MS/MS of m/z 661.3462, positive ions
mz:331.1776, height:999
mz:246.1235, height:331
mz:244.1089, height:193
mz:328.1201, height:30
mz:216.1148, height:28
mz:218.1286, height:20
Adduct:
[2M+H]+
Formula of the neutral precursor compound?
C17H22N4O3
Which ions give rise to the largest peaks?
331.1776 C17H23N4O3+, 246.1235 C13H16N3O2+, 244.1089 C13H14N3O2+
2D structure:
CC(c1nc(-c2cc(CN3CCOCC3)c[nH]c2=O)no1)C1CC1
Instrument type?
Bruker timsTOF Pro 2
Energy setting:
stepped 20/40/60 eV
CCS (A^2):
248.0
